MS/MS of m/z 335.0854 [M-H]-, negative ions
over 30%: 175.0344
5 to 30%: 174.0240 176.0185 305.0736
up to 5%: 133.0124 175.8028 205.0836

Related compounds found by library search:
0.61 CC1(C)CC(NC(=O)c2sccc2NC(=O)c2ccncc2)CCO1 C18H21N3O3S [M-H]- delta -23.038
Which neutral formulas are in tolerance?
C19H16N2O2S (-1.7 ppm), C14H19F2O5P (-3.4 ppm), C11H14F6N2O3 (+5.4 ppm), C8H22Cl2N6O2S (+7.4 ppm); 92 CHNOPSFCl formulas within 10 ppm
Top-ranked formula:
C19H16N2O2S
Label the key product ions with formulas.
175.0344 C9H7N2S-
Molecular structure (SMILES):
O=C(Nc1nc(-c2ccccc2)cs1)C1OCCc2ccccc21
MS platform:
Bruker timsTOF Pro 2
Collision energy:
40 eV
CCS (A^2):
195.6
